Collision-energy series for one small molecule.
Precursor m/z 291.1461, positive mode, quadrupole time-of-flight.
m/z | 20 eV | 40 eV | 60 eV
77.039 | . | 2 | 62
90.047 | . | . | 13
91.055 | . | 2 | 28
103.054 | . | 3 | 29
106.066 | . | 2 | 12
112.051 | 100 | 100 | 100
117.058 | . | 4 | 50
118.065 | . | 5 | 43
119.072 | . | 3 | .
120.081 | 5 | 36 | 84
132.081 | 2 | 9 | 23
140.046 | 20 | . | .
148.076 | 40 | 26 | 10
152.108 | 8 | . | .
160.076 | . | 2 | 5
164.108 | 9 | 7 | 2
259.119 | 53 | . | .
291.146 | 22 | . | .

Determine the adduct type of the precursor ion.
[M+H]+
Major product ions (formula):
259.119 C13H15N4O2+, 148.076 C9H10NO+, 140.046 C5H6N3O2+, 132.081 C9H10N+, 120.081 C8H10N+, 118.065 C8H8N+, 117.058 C8H7N+, 112.051 C4H6N3O+
Deduce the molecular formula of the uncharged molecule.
C14H18N4O3
Elucidated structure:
COCCN(C(=O)Cn1ncn(C)c1=O)c1ccccc1
Identity:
N-(2-methoxyethyl)-2-(4-methyl-5-oxo-4,5-dihydro-1H-1,2,4-triazol-1-yl)-N-phenylacetamide
